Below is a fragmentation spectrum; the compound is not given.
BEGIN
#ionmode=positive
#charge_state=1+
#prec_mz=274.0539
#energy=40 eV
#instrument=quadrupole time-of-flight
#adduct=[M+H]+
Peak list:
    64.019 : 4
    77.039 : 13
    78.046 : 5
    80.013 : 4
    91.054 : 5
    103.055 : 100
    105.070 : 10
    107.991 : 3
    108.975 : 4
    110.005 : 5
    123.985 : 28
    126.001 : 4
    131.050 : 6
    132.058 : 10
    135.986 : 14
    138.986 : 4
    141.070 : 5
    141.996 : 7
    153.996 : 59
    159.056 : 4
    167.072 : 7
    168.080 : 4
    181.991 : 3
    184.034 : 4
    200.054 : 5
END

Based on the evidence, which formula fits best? C14H11NO3S. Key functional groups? carboxylic acid; amide; benzene ring; thiophene. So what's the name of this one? 5-{bicyclo[4.2.0]octa-1,3,5-triene-7-amido}thiophene-3-carboxylic acid. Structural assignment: O=C(O)c1csc(NC(=O)C2Cc3ccccc32)c1.
